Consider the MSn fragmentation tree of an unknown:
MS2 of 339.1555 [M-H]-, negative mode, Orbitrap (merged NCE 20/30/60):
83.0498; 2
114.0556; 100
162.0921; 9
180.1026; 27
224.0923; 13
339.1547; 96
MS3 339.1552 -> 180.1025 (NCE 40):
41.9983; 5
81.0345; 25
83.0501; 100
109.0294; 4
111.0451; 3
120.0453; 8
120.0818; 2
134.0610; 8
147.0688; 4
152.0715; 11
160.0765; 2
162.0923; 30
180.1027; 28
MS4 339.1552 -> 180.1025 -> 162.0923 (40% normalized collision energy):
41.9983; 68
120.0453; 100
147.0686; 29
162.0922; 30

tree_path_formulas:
C16H23N2O6- -(C6H9NO4)-> C10H14NO2- -(H2O)-> C10H12NO-
1. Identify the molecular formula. C16H24N2O6
2. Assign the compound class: Carboxylic acids and derivatives / Amino acids, peptides, and analogues
3. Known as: Miridesap
4. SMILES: O=C(O)C1CCCN1C(=O)CCCCC(=O)N1CCCC1C(=O)O
